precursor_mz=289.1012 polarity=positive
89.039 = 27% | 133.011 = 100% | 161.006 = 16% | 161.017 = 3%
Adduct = [M+H]+
Neutral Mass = 288.0932
Candidate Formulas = C15H16N2O2S (+2.3 ppm), C7H21ClN6S2 (-6.4 ppm), C17H17ClO2 (+7.7 ppm); 42 CHNOPSFCl formulas within 10 ppm
Formula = C15H16N2O2S
Fragments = 161.006 C9H5OS+; 133.011 C8H5S+
Smiles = NC(=O)C1CCCN(C(=O)c2ccc3sccc3c2)C1
Name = 1-(1-benzothiophene-5-carbonyl)piperidine-3-carboxamide
Instrument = Bruker timsTOF Pro 2
Collision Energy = 60 eV
Ccs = 234.7
